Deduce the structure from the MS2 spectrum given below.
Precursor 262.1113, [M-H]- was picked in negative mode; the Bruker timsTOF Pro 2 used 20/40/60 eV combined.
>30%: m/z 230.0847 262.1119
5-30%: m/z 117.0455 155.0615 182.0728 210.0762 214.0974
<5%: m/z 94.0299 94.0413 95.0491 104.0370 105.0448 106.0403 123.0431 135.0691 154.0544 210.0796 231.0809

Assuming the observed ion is [M-H]-, M is 262.1113 + 1.0073 = 263.1186 Da.
Note: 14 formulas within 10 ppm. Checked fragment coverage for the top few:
C12H14FN5O +1.3 ppm, 92%
C9H15F2N5O2 -3.1 ppm, 83%
C10H19FN3O2P -5.0 ppm, 72%
C7H17N7O2S +8.1 ppm, 84%
Since C12H14FN5O explains more fragment intensity than any rival, it was chosen (+1.3 ppm, RDBE 8).
Assigned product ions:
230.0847 C11H9FN5-, loss of methanol (CH4O)
210.0762 C11H8N5-, loss of CH5FO
155.0615 C10H7N2-, loss of C2H6FN3O
123.0431 C5H5N3O-, loss of C7H8FN2
117.0455 C7H5N2-, loss of C5H8FN3O
Q: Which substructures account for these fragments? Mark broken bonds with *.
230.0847 *C1CN(c2ncccc2F)CC1c1c[nH]nn1
210.0762 *c1cccnc1N1CC(*)C(c2c[nH]nn2)C1
123.0431 *C(OC)C(*)c1c[nH]nn1
What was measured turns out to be C1(OC)CN(c2ncccc2F)CC1c1c[nH]nn1, i.e. C12H14FN5O.
